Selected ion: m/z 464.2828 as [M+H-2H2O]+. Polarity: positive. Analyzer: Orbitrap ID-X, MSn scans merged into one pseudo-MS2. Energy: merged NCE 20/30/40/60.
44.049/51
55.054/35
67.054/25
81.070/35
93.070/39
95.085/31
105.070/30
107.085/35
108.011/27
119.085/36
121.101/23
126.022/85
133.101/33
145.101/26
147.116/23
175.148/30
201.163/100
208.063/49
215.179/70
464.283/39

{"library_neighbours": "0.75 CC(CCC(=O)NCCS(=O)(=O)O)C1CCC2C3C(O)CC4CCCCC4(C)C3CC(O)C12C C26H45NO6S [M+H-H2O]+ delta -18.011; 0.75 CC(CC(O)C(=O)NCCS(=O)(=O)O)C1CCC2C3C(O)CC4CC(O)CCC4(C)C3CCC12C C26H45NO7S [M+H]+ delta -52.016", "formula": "C26H45NO6S", "fragments": "215.179 C16H23+, 208.063 C7H14NO4S+, 201.163 C15H21+, 126.022 C2H8NO3S+, 119.085 C9H11+, 93.070 C7H9+, 81.070 C6H9+, 44.049 C2H6N+", "class": "Bile acids, alcohols and derivatives", "smiles": "CC(CCC(=O)NCCS(=O)(=O)O)C1CCC2C3C(O)CC4CC(O)CCC4(C)C3CCC12C", "reported_from": "Homo sapiens"}
